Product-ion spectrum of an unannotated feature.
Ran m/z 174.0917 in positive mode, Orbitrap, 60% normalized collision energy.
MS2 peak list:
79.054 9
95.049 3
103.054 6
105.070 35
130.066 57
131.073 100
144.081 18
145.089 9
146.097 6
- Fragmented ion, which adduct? [M+H]+
- Empirical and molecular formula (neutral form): C11H11NO
- Any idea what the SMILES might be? Cc1cccc2c(C=O)cn(C)c12
- Proposed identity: 1,7-dimethyl-1H-indole-3-carbaldehyde
